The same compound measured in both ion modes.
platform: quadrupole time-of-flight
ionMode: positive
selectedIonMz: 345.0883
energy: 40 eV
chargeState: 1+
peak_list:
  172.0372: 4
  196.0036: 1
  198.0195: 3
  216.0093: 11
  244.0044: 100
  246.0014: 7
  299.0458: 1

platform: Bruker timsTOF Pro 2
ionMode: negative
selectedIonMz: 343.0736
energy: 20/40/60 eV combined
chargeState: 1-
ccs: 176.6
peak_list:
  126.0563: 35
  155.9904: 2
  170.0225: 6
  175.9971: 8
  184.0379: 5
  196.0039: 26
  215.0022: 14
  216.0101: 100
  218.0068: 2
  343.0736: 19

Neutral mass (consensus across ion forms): 344.0810 from 345.0883 as [M+H]+, 344.0809 from 343.0736 as [M-H]-
{"formula": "C15H15F3N2O2S", "fragments": "from the [M-H]- precursor, 216.0101 C9H5F3NS-, 215.0022 C9H4F3NS-, 196.0039 C9H4F2NS-, 175.9971 C9H3FNS-, 126.0563 C6H8NO2-", "smiles": "Cc1c(C(=O)NCC2(O)CCC2)sc2nc(C(F)(F)F)ccc12", "name": "N-[(1-hydroxycyclobutyl)methyl]-3-methyl-6-(trifluoromethyl)thieno[2,3-b]pyridine-2-carboxamide"}
